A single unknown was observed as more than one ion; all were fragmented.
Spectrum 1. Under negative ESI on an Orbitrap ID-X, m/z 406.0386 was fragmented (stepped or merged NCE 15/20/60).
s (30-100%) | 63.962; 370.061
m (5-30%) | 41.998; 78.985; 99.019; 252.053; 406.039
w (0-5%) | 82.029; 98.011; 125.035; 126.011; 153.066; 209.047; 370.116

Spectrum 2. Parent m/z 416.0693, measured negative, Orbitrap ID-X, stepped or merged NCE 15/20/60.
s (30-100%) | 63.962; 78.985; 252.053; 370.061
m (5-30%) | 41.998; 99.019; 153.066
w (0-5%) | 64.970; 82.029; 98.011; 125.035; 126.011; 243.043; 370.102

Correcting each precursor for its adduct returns 371.0692 from 406.0386 as [M+Cl]-; 371.0711 from 416.0693 as [M+HCOO]-.
FORMULA: C15H18ClN3O4S
FRAGMENTS: from the [M+Cl]- precursor, 370.061 C15H17ClN3O4S-, 252.053 C11H11ClN3O2-, 78.985 CH3O2S-, 63.962 O2S-, 41.998 CNO-
SMILES: O=C(CN1CCN(c2cccc(Cl)c2)C1=O)NC1CCS(=O)(=O)C1
